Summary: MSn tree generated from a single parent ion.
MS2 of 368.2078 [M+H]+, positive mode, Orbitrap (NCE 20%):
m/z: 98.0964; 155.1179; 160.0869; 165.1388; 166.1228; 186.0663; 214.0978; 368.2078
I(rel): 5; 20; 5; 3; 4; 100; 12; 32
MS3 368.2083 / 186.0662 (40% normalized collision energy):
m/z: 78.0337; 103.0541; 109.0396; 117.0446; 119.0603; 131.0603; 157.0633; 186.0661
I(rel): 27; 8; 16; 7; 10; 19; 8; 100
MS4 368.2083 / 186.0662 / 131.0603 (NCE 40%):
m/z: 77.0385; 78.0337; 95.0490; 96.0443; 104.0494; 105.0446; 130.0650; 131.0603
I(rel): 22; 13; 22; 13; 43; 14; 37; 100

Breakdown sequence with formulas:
C20H26N5O2+, minus C10H18N2O gives C10H8N3O+, minus C2HNO gives C8H7N2+
FORMULA	C20H25N5O2
SMILES	Cc1c(C(=O)NC2CCN(C(=O)C3CC3)CC2C)cnn1-c1ccncc1
